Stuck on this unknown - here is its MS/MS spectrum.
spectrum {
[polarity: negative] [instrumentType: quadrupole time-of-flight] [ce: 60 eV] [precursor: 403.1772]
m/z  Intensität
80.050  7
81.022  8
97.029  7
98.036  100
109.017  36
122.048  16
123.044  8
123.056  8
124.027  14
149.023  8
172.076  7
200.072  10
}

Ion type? [M-H]-. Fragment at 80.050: C5H6N-. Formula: C23H24N4O3. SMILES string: O=C(Cc1noc(C2CC(=O)N(Cc3ccccc3)C2)n1)NCCc1ccccc1.
